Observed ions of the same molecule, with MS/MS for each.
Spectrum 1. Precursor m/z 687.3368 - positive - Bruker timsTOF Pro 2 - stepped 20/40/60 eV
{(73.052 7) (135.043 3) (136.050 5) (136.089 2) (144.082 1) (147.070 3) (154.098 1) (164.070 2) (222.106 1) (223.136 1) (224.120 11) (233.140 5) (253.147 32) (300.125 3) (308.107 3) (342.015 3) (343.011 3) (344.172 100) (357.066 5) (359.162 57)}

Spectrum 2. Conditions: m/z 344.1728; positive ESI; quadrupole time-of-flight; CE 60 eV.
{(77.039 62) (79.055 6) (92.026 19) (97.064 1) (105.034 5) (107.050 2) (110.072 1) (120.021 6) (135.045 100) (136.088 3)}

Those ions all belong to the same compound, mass 343.1648 from 687.3368 as [2M+H]+; 343.1655 from 344.1728 as [M+H]+.
- What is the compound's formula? C17H21N5O3
- Exercise: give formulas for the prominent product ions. from the [M+H]+ precursor, 135.045 C8H7O2+; 105.034 C7H5O+; 79.055 C6H7+; 77.039 C6H5+
- Structure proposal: C(NC(=O)c1ccccc1OC)C(=O)NC1CCc2nnc(C)n2C1
